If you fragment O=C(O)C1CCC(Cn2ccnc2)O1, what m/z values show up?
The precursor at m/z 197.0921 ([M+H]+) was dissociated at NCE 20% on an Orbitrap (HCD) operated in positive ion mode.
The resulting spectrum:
ABUNDANT, > 30 %: 197.0920 [C9H13N2O3+] | LESS ABUNDANT, 5–30 %: 69.0443 [C3H5N2+] | LOW ABUNDANCE, ≤ 5 %: 101.0594 [C5H9O2+], 83.0488 [C5H7O+]
